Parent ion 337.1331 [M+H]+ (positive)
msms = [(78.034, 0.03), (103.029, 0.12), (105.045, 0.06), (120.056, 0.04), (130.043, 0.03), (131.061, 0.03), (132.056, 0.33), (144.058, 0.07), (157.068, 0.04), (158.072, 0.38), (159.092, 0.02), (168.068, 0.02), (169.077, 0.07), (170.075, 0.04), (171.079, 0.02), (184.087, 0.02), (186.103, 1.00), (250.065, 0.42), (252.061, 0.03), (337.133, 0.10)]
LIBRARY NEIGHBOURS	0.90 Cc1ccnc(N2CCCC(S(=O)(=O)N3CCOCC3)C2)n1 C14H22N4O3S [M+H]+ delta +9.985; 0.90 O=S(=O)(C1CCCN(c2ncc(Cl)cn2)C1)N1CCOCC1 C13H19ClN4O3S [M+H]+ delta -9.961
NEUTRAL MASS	336.1256
FORMULA	C15H20N4O3S
FRAGMENTS	250.065 C11H12N3O2S+; 186.103 C11H12N3+; 158.072 C9H8N3+
SMILES	N#Cc1cccnc1N1CCCC(S(=O)(=O)N2CCOCC2)C1
INSTRUMENT	Bruker timsTOF Pro 2
COLLISION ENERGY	20/40/60 eV combined
CCS	173.7
